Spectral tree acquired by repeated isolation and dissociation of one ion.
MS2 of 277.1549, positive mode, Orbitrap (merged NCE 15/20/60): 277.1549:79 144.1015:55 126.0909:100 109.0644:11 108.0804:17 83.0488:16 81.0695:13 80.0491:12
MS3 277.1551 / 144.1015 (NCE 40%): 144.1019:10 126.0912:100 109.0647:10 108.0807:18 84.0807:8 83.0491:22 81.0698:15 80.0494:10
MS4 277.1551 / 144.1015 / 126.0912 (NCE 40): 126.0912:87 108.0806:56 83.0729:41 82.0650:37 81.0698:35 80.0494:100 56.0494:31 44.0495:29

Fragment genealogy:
C15H21N2O3+, minus C8H7NO gives C7H14NO2+, minus H2O gives C7H12NO+
Adduct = [M+H]+
Formula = C15H20N2O3
Smiles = c1cc(C)cc(NC(=O)N2CCCC(CC(=O)O)C2)c1
